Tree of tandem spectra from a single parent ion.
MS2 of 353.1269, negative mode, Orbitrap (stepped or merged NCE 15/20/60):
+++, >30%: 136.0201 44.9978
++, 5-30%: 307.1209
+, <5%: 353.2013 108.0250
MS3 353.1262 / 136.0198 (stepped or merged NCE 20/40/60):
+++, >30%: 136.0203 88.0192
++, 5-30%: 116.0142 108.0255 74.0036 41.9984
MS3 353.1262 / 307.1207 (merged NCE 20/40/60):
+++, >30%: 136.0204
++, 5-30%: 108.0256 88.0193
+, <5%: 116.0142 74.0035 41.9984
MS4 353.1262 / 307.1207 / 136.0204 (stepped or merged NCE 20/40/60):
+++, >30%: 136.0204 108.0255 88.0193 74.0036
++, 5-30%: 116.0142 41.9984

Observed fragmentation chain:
C15H18FN4O5-, minus CH2O2 gives C14H16FN4O3-, minus C7H13N3O2 gives C7H3FNO-
ADDUCT	[M+HCOO]-
FORMULA	C14H17FN4O3
SMILES	C(=O)(NCc1noc2ccc(F)cc12)N1CCOC(CN)C1
